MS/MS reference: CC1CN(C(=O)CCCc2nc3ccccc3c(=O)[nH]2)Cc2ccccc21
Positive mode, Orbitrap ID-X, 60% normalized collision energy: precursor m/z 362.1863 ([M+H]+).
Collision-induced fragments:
55.0176 6 C3H3O+
91.0539 3 C7H7+
119.0852 4 C9H11+
131.0852 5 C10H11+
144.0805 2 C10H10N+
148.1117 10 C10H14N+
161.0707 4 C9H9N2O+
173.0708 14 C10H9N2O+
187.0864 100 C11H11N2O+
202.1225 3 C13H16NO+
215.0815 7 C12H11N2O2+
